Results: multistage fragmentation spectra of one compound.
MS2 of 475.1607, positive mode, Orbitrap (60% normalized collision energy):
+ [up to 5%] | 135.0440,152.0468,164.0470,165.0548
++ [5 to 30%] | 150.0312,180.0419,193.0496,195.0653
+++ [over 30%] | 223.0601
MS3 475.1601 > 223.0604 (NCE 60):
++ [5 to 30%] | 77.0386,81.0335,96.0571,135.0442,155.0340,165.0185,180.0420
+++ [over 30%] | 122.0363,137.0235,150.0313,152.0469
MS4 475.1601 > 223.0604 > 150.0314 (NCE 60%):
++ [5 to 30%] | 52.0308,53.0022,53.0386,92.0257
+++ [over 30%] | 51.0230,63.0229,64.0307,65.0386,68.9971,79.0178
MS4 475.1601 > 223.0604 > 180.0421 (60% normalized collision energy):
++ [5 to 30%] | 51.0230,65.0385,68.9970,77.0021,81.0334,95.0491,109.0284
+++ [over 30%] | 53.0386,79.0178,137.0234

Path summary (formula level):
C24H27O10+ -(C13H16O5)-> C11H11O5+ -(C3H5O2)-> C8H6O3+
C24H27O10+ -(C13H16O5)-> C11H11O5+ -(C2H3O)-> C9H8O4+
Question: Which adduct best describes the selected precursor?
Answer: [M+H]+
Question: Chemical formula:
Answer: C24H26O10
Question: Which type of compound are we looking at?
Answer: Benzophenones
Question: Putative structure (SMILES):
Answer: COC(=O)c1cc(OC)cc(OC)c1C(=O)c1c(OC)cc2c(c1O)C1CCC(O)C(C)(O2)O1
